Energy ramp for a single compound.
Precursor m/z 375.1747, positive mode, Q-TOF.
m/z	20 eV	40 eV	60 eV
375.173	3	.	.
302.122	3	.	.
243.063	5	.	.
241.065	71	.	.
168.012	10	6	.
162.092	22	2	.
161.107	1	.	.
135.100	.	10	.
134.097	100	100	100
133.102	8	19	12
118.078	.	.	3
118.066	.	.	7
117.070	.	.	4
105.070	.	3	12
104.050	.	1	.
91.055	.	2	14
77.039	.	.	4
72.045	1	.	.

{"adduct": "[M+H]+", "fragments": "162.092 C10H12NO+; 134.097 C9H12N+; 133.102 C10H13+; 91.055 C7H7+", "formula": "C20H26N2O3S", "smiles": "O=C(C(NS(=O)(=O)c1c(C)c(C)cc(C)c1C)c1ccccc1)N(C)C"}
